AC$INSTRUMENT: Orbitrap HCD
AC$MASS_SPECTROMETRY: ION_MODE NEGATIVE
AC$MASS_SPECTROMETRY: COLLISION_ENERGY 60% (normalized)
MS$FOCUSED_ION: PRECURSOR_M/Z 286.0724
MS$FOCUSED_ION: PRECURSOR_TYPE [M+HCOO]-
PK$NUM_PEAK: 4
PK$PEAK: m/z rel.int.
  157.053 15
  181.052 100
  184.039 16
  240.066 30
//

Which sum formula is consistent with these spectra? C14H11NO3. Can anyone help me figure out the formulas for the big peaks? 240.066 C14H10NO3-. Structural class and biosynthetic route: Alkaloids > Tryptophan alkaloids. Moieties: ester; phenol; methoxy; benzene ring; indole. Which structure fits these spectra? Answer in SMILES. COC(=O)c1cc(O)c2[nH]c3ccccc3c2c1. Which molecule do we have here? Clausine E. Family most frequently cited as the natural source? Rutaceae.
